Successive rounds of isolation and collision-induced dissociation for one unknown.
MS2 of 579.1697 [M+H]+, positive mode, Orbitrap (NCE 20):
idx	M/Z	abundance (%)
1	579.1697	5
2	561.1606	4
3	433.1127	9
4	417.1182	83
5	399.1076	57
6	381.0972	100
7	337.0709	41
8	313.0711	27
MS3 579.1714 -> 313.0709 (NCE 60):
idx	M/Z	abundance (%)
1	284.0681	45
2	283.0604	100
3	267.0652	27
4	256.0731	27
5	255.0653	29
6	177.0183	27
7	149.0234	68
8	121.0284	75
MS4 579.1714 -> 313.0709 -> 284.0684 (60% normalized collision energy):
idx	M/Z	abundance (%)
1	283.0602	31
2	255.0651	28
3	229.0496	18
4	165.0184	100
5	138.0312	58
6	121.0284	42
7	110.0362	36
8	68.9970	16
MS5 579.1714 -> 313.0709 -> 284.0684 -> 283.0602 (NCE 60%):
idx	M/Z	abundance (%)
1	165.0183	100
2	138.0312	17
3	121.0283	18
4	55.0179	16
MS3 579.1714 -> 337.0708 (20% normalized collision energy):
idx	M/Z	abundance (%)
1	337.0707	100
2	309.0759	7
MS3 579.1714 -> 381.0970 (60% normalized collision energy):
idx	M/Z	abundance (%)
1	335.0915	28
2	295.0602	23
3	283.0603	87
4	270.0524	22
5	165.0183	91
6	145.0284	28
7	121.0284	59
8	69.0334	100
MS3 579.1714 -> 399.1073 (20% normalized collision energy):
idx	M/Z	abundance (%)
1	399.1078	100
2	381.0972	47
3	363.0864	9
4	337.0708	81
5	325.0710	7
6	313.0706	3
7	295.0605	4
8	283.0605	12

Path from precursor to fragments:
C27H31O14+ -(C10H18O8)-> C17H13O6+ -(CHO)-> C16H12O5+ -(H)-> C16H11O5+
C27H31O14+ -(C8H18O8)-> C19H13O6+
C27H31O14+ -(C6H14O7)-> C21H17O7+
C27H31O14+ -(C6H12O6)-> C21H19O8+
What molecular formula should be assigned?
C27H30O14
Annotation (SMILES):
CC1OC(Oc2cc(O)c3c(=O)cc(-c4ccc(O)cc4)oc3c2C2OC(CO)C(O)C(O)C2O)C(O)C(O)C1O
